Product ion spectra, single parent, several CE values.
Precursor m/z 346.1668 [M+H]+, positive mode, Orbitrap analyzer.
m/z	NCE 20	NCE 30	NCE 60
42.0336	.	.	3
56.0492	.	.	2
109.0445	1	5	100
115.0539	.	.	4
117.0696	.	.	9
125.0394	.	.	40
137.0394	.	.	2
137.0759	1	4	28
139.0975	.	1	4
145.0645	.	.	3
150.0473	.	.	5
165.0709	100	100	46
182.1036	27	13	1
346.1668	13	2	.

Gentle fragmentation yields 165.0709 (C10H10FO+) as the main ion, while stronger fragmentation makes 109.0445 (C7H6F+) the main ion.
{"formula": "C17H20FN5O2", "smiles": "Cc1nc2n(n1)CCN(C(=O)NC1CCCOc3cc(F)ccc31)C2"}
